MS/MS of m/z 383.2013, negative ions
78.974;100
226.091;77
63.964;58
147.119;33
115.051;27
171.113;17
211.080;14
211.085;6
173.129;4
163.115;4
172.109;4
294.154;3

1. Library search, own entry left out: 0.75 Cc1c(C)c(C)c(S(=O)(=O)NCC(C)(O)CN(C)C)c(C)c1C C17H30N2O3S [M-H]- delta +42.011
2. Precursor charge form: [M-H]-
3. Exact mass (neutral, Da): 384.2083
4. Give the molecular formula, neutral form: C19H32N2O4S
5. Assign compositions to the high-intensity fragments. 226.091 C11H16NO2S-; 147.119 C11H15-; 115.051 C4H7N2O2-; 78.974 HNO2S-; 63.964 O2S-
6. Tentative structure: Cc1c(C)c(C)c(S(=O)(=O)NC(CC(C)C)C(=O)NCCO)c(C)c1C
7. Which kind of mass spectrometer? Bruker timsTOF Pro 2
8. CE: 60 eV
9. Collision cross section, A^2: 191.3
